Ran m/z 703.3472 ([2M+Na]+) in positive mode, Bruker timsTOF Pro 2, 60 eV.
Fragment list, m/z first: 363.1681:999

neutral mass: 340.1787
formula: C20H24N2O3
